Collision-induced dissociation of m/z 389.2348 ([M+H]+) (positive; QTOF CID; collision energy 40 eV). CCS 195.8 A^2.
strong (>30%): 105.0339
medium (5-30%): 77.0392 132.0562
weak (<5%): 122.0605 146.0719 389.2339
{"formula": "C24H28N4O", "groups": "amide, aniline nitrogen, nitrile, benzene ring, pyridine, piperidine", "smiles": "N#Cc1ccc(N2CCC(C3CCCCCN3C(=O)c3ccccc3)CC2)nc1"}
